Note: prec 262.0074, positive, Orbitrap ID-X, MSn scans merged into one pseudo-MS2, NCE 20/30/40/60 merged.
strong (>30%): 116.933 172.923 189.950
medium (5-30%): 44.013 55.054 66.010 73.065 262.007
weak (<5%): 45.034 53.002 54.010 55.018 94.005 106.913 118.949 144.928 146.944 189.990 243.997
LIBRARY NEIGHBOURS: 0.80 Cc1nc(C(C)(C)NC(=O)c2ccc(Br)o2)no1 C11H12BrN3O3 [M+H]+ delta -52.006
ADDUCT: [M+H]+
FORMULA: C9H12BrNO3
SMILES: CC(C)(CO)NC(=O)c1ccc(Br)o1
